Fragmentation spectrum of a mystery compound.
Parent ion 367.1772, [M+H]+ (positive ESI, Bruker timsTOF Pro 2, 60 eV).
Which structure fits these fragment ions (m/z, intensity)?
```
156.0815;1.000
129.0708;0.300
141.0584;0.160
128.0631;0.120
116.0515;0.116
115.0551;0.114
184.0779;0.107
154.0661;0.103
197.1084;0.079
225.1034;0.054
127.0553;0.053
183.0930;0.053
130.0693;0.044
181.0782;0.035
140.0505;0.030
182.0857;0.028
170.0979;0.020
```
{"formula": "C20H22N4O3", "smiles": "CCc1nnc(C2CC(O)CN2C(=O)c2cc3ccc(C)cc3nc2C)o1", "name": "(3R,5R)-1-(2,7-dimethylquinoline-3-carbonyl)-5-(5-ethyl-1,3,4-oxadiazol-2-yl)pyrrolidin-3-ol"}
